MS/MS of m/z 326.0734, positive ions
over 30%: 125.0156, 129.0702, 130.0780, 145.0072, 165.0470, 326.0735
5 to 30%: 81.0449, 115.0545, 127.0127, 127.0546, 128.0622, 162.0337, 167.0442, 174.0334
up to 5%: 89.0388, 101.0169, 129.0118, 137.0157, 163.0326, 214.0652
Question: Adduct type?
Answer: [M+H]+
Question: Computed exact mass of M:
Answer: 325.0652
Question: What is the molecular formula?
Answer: C14H16ClN3O2S
Question: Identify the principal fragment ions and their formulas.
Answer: 165.0470 C10H10Cl+; 130.0780 C10H10+; 129.0702 C10H9+
Question: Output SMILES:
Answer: Cn1cnc(S(=O)(=O)N2CCCC2c2ccc(Cl)cc2)c1
Question: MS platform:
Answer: Bruker timsTOF Pro 2
Question: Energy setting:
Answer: 20/40/60 eV combined
Question: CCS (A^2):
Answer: 166.5
